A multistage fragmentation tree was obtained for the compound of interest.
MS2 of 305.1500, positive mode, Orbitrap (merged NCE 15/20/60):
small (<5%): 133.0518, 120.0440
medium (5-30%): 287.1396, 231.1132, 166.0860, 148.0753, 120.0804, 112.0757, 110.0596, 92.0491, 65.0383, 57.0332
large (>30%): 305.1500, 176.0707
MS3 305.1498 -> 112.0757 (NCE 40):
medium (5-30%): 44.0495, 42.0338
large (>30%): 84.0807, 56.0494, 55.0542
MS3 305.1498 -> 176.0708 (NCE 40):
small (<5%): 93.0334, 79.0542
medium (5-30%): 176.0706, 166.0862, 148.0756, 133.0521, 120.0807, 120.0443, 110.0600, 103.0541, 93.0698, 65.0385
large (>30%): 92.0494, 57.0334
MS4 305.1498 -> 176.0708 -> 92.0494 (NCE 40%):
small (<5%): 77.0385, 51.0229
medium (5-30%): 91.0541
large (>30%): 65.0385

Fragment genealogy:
C16H21N2O4+ -(C10H11NO3)-> C6H10NO+
C16H21N2O4+ -(C6H11NO2)-> C10H10NO2+ -(C4H4O2)-> C6H6N+
Adduct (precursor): [M+H]+. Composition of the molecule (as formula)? C16H20N2O4. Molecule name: 1-[3-(propionylamino)benzoyl]piperidine-3-carboxylic acid. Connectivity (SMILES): CCC(=O)Nc1cccc(C(=O)N2CCCC(C(=O)O)C2)c1.
